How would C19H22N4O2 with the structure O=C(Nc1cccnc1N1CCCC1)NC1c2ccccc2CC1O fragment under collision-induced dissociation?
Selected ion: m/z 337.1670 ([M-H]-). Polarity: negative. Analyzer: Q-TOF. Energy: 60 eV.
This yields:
m/z 107.049 / 7, 108.057 / 10 (C5H6N3-), 118.041 / 22 (C6H4N3-), 128.049 / 15 (C9H6N-), 130.042 / 100 (C7H4N3-), 134.073 / 9 (C7H8N3-), 144.042 / 34 (C7H4N4-), 146.063 / 52, 162.103 / 12 (C9H12N3-).
